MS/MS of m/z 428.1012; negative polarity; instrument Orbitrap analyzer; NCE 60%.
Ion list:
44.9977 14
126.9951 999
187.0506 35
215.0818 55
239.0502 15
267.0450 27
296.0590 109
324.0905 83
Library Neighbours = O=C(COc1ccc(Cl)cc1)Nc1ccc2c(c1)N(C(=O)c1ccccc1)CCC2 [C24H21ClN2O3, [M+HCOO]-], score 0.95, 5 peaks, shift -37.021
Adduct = [M+HCOO]-
Candidate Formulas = C8H18ClF4N9S (-0.1 ppm), C20H18ClN3O3 (-1.8 ppm), C11H11F6N9 (-3.0 ppm); 69 CHNOPSFCl formulas within 5 ppm
Formula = C20H18ClN3O3
Precursor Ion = C21H19ClN3O5-
Smiles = CCOc1ccc(-c2cccc(NC(=O)COc3ccc(Cl)cc3)c2)nn1
